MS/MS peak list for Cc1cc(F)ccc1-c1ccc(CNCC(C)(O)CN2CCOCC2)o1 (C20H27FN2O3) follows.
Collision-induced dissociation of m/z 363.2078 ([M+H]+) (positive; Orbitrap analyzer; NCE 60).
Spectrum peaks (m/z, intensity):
Abundant [30-100%]: 146.052 [C10H7F+],189.071 [C12H10FO+] | Less abundant [5-30%]: 161.076 [C11H10F+] | Low abundance [0-5%]: 133.045 [C9H6F+],137.040,141.070 [C11H9+],159.060 [C11H8F+],187.055 [C12H8FO+]
